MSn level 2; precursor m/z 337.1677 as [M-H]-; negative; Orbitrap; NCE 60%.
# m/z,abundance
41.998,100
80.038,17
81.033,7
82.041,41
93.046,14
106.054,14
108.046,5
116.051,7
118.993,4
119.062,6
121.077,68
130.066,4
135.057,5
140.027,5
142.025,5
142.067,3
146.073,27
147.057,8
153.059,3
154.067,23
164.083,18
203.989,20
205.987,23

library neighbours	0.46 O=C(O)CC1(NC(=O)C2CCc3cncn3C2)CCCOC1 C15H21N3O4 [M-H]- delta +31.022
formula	C19H22N4O2
fragments	146.073 C8H8N3-; 121.077 C7H9N2-; 41.998 CNO-
rdbe	11
smiles	O=C(NC(CO)Cc1c[nH]c2ccccc12)C1CCc2nccn2C1
